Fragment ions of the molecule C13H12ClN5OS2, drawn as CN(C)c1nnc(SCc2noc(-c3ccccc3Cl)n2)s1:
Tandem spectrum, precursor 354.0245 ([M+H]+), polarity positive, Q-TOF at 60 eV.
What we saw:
88.0218 100
111.0001 45 C6H4Cl+
138.9953 36
72.9982 17
138.0111 12
102.0344 10
